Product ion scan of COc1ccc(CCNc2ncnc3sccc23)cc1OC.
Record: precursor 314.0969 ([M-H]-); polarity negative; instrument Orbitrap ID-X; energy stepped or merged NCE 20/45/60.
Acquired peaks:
strong (>30%): 121.029 136.052 150.012 314.097
